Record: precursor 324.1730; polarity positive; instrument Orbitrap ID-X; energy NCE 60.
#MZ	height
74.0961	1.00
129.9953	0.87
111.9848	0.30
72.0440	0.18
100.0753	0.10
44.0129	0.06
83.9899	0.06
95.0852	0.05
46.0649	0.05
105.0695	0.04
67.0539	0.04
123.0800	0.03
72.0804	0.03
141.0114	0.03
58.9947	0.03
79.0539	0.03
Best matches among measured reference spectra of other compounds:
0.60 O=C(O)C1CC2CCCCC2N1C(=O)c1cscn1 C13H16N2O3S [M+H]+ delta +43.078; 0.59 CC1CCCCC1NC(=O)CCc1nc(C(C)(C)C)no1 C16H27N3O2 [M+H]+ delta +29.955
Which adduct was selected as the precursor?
[M+H]+
Formula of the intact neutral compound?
C16H25N3O2S
Candidate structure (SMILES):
CCN(CC)C(=O)CCC1CCN(C(=O)c2ccsn2)CC1
